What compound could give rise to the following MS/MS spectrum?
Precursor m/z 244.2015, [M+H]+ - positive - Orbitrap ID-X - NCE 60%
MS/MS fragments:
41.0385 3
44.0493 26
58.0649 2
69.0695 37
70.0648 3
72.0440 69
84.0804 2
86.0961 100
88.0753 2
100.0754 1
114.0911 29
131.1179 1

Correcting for [M+H]+, the parent compound comes out at 244.2015 - 1.0073 = 243.1942 Da.
One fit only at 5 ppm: C12H25N3O2 (error -1.9 ppm, ring plus double bond equivalents 2).
Assign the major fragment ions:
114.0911 C6H12NO+, loss of C6H14N2O
86.0961 C5H12N+, loss of C7H14N2O2; leucine/isoleucine immonium
72.0440 C3H6NO+, loss of C9H20N2O
70.0648 C4H8N+, loss of C8H18N2O2
69.0695 C5H9+, loss of C7H17N3O2
44.0493 C2H6N+, loss of C10H20N2O2
41.0385 C3H5+, loss of C9H21N3O2
Substructures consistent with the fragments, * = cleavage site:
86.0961 *C(N)C(C)CC
72.0440 *CCNC(*)=O
69.0695 *C(*)C(C)CC
Result: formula C12H25N3O2, SMILES CCC(C)C(N)C(=O)NCCN1CCOCC1
